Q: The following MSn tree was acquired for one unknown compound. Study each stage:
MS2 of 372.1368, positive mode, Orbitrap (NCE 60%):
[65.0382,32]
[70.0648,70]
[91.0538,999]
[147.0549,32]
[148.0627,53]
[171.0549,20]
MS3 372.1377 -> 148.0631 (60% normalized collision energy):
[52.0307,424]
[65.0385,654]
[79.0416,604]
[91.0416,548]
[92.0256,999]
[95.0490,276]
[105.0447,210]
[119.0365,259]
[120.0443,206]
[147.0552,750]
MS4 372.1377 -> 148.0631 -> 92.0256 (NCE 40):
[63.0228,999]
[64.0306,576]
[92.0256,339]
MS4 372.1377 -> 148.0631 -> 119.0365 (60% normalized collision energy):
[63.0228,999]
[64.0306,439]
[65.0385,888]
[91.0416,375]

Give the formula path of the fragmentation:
C19H22N3O3S+ -(C11H14NO2S)-> C8H8N2O+ -(C2H4N2)-> C6H4O+
C19H22N3O3S+ -(C11H14NO2S)-> C8H8N2O+ -(CH3N)-> C7H5NO+
Adduct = [M+H]+
Formula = C19H21N3O3S
Smiles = CN(C1CCN(c2nc3ccccc3o2)C1)S(=O)(=O)Cc1ccccc1
